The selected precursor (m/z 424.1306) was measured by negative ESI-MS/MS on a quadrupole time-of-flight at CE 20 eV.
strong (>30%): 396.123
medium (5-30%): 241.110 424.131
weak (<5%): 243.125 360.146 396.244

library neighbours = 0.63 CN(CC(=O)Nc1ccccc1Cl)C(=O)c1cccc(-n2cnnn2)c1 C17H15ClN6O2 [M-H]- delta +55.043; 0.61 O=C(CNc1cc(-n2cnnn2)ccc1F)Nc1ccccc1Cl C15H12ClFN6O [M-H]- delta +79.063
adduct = [M-H]-
formula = C20H20ClN7O2
rdbe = 14
smiles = O=C(CN1CCN(C(=O)c2cccc(-n3cnnn3)c2)CC1)Nc1ccccc1Cl
